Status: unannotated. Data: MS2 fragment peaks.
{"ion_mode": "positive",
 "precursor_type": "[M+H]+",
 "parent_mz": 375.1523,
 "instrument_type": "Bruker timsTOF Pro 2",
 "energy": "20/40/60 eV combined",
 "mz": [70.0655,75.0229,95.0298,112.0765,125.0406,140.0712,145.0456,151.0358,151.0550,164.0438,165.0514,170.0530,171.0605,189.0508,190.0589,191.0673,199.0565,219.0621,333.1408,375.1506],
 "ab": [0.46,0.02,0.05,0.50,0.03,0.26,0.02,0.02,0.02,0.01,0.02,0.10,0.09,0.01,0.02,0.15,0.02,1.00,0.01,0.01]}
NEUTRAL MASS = 374.1442
FRAGMENTS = 219.0621 C13H9F2O+, 191.0673 C12H9F2+, 171.0605 C12H8F+, 170.0530 C12H7F+, 140.0712 C7H10NO2+, 112.0765 C6H10NO+, 70.0655 C4H8N+
FORMULA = C20H20F2N2O3
RDBE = 11
GROUPS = amide, benzene ring, pyrrolidine, aryl fluoride
SMILES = CC(=O)N1CCCC1C(=O)NCc1ccc(Oc2ccccc2F)c(F)c1
